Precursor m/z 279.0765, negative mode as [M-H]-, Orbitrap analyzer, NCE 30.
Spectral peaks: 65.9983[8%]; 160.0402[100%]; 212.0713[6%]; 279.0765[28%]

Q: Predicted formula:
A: C16H12N2O3
Q: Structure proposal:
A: N#CC(=Cc1ccc(O)c(O)c1)C(=O)Nc1ccccc1
